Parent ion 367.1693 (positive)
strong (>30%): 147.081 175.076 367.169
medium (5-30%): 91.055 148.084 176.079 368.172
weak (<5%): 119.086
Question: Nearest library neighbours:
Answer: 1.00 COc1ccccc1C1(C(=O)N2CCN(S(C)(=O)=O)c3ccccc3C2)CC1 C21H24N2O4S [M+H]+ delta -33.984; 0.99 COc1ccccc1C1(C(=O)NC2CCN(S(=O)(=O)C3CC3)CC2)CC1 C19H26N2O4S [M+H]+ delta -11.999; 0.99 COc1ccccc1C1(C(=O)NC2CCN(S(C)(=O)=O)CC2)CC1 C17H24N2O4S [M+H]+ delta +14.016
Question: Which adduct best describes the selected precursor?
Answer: [M+H]+
Question: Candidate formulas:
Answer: C18H26N2O4S (+1.9 ppm), C17H28ClFO5 (+3.0 ppm), C14H28ClN4O3P (+8.9 ppm), C23H26O2S (-9.1 ppm); 77 CHNOPSFCl formulas within 10 ppm
Question: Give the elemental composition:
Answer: C18H26N2O4S
Question: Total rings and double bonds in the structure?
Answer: 7
Question: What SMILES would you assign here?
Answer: CCS(=O)(=O)N1CCC(NC(=O)C2(c3ccccc3OC)CC2)CC1
Question: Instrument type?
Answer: Bruker timsTOF Pro 2
Question: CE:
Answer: 20 eV
Question: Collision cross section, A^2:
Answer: 181.6
